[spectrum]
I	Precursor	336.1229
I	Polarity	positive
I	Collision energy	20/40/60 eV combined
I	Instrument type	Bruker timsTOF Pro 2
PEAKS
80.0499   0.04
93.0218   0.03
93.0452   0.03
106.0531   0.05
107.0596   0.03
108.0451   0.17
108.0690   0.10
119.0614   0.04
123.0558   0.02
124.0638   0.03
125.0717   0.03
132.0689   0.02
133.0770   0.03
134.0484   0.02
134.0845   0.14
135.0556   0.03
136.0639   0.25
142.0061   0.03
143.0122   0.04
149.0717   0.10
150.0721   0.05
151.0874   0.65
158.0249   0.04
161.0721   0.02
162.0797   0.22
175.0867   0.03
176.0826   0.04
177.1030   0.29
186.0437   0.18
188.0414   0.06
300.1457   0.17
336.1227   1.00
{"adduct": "[M+H]+", "neutral_losses": "ClH (hydrogen chloride) to 300.1457", "formula": "C15H18ClN5O2", "groups": "methoxy; aniline nitrogen; pyridine; piperazine; aryl chloride", "smiles": "COc1ccc(N2CCN(c3cnn(C)c(=O)c3Cl)CC2)nc1"}
